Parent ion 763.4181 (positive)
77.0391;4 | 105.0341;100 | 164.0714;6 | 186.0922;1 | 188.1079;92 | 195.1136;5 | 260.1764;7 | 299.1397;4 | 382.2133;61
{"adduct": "[2M+H]+", "formula": "C22H27N3O3", "fragments": "382.2133 C22H28N3O3+, 260.1764 C15H22N3O+, 188.1079 C12H14NO+, 164.0714 C9H10NO2+, 105.0341 C7H5O+", "diagnostic_ions": "105.0341 = benzoyl, 77.0391 = phenyl", "groups": "amide, benzene ring, pyridine, piperidine", "smiles": "CC(C)c1cc(C(=O)N(C)C2CCN(C(=O)c3ccccc3)CC2)cc(O)n1", "name": "N-(1-benzoylpiperidin-4-yl)-2-hydroxy-N-methyl-6-(propan-2-yl)pyridine-4-carboxamide", "instrument": "Bruker timsTOF Pro 2", "collision_energy": "60 eV", "ccs": "269.8"}
